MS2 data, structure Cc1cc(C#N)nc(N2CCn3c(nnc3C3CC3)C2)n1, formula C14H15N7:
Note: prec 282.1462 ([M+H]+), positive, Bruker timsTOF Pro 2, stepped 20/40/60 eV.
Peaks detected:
**Low (<5%)** 135.066 [C6H7N4+] 134.071 [C7H8N3+] 118.040 [C6H4N3+] 91.029 [C5H3N2+]
**Mid (5-30%)** 122.072 [C6H8N3+] 68.050
**High (>30%)** 282.147 [C14H16N7+] 161.083 [C8H9N4+]
